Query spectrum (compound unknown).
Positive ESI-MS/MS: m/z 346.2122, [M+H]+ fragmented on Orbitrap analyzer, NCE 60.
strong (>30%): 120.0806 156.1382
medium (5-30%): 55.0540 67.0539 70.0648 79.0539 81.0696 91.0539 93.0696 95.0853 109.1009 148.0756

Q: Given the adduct [M+H]+, what is the neutral mass? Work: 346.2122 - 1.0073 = 345.2049 Da.
Entry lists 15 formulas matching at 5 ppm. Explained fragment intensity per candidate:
C19H27N3O3 -0.9 ppm, 100%
C14H28ClN7O +1.6 ppm, 94%
C13H28N7O2P +2.1 ppm, 100%
C12H27N9OS -2.9 ppm, 100%
C12H24FN9O2 +3.5 ppm, 100%
Candidate C19H27N3O3 preferred (-0.9 ppm, RDBE 8); candidates such as C13H28N7O2P achieve the same coverage only with more heteroatom kinds.
Can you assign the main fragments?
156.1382 C9H18NO+, loss of C10H10N2O2
148.0756 C9H10NO+, loss of C10H18N2O2
120.0806 C8H10N+, loss of C11H18N2O3
95.0853 C7H11+, loss of C12H17N3O3
93.0696 C7H9+, loss of C12H19N3O3
79.0539 C6H7+, loss of C13H21N3O3
70.0648 C4H8N+, loss of C15H20N2O3; pyrrolinium (proline/pyrrolidine immonium)
67.0539 C5H7+, loss of C14H21N3O3
55.0540 C4H7+, loss of C15H21N3O3
Structural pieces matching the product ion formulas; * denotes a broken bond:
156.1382 *N1CCC(C2CCOCC2)C1
148.0756 *Cc1ccc(C(=O)NC)cc1
93.0696 *Cc1ccc(*)cc1
79.0539 *c1ccc(*)cc1
The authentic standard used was N-{[4-(methylcarbamoyl)phenyl]methyl}-3-(oxan-4-yl)pyrrolidine-1-carboxamide, C19H27N3O3, SMILES CNC(=O)c1ccc(CNC(=O)N2CCC(C3CCOCC3)C2)cc1.
This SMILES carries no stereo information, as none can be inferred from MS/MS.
